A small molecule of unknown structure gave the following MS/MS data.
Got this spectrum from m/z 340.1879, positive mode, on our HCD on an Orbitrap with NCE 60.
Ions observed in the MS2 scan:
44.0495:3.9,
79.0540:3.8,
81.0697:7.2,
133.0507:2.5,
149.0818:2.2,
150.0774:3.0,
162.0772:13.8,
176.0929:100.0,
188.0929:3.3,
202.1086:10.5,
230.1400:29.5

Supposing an [M+H]+ ion, M works out to 340.1879 - 1.0073 = 339.1806 Da.
Searched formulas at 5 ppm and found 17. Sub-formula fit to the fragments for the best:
C9H22F5N7O +0.1 ppm, 24%
C17H21N7O -0.4 ppm, 100%
C17H29N3S2 +1.0 ppm, 8%
C14H22FN7O2 -3.8 ppm, 100%
Tied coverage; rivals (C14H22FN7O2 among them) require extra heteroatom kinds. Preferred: C17H21N7O, -0.4 ppm, RDBE 11.
Observed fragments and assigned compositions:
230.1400 C12H16N5+, loss of C5H6N2O
202.1086 C10H12N5+, loss of C7H10N2O
176.0929 C8H10N5+, loss of C9H12N2O
162.0772 C7H8N5+, loss of C10H14N2O
81.0697 C6H9+, loss of C11H13N7O
79.0540 C6H7+, loss of C11H15N7O
44.0495 C2H6N+, loss of C15H16N6O
Each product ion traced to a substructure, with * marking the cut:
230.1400 *CC1CCCN(c2ncnc3c2cnn3C)C1
Candidate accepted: Cc1cnc(OCC2CCCN(c3ncnc4c3cnn4C)C2)nc1, C17H21N7O.
